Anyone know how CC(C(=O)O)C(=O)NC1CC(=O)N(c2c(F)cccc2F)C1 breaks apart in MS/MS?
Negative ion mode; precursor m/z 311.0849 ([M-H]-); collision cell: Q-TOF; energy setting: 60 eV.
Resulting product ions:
low abundance:
108.024 [C6H3FN-], 110.017, 136.021 [C7H3FNO-]
less abundant:
126.038, 150.035, 154.029 [C10H4NO-], 174.035
abundant:
72.044 [C3H6NO-], 128.031 [C6H4F2N-]
Collision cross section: 182.1
